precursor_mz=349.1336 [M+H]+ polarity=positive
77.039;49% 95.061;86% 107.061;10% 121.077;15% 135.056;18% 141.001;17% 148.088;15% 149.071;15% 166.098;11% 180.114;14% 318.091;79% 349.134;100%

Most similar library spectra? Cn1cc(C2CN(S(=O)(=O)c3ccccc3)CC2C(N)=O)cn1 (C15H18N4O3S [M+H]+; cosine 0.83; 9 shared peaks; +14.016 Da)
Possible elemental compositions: C10H26Cl2N6OS (-0.8 ppm), C16H20N4O3S (+2.0 ppm), C15H25ClN2O3S (-3.2 ppm), C12H22F2O9 (+9.0 ppm), C12H16N10OS (+9.8 ppm); 88 CHNOPSFCl formulas within 10 ppm
Identify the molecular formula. C16H20N4O3S
In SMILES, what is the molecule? CNC(=O)C1CN(S(=O)(=O)c2ccccc2)CC1c1cnn(C)c1
Instrument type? Bruker timsTOF Pro 2
Energy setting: 20/40/60 eV combined
Collision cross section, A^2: 180.6
